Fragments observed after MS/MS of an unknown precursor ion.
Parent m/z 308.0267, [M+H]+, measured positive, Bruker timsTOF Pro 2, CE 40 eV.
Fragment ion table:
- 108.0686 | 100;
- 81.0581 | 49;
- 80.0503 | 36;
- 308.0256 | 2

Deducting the [M+H]+ adduct from the precursor gives 308.0267 - 1.0073 = 307.0194 Da.
10 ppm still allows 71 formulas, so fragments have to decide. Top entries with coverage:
C11H9N5O2S2 -1.1 ppm, 100%
C10H9Cl2F2N5 -2.9 ppm, 100%
C13H10ClN3O2S +3.9 ppm, 100%
C9H10ClN3O7 -4.2 ppm, 100%
Candidates C13H10ClN3O2S and C11H9N5O2S2 share identical fragment coverage; final call C13H10ClN3O2S (+3.9 ppm, RDBE 10).
Annotated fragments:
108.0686 C6H8N2+, loss of C7H3ClNO2S
80.0503 C5H6N+, loss of C8H5ClN2O2S
Substructure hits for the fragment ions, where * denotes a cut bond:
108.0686 *Nc1ccnc(C)c1
80.0503 *c1ccnc(*)c1
Note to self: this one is Cc1cc(NS(=O)(=O)c2ccc(C#N)c(Cl)c2)ccn1, C13H10ClN3O2S.
